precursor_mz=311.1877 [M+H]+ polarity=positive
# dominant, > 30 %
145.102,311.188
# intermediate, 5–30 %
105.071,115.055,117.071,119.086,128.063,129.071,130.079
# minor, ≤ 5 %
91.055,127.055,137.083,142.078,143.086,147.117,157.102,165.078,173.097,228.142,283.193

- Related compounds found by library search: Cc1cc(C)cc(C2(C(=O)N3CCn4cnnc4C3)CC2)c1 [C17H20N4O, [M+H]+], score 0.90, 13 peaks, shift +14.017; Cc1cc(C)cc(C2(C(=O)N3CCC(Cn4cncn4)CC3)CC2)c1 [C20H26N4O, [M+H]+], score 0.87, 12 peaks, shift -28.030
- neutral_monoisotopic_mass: 310.1794
- Composition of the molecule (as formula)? C18H22N4O
- Product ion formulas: 145.102 C11H13+; 130.079 C10H10+; 129.071 C10H9+; 115.055 C9H7+; 105.071 C8H9+
- Structure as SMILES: Cc1cc(C)cc(C2(C(=O)N3CCn4nc(C)nc4C3)CC2)c1
- Instrument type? Bruker timsTOF Pro 2
- Collision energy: stepped 20/40/60 eV
- Collision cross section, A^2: 171.5
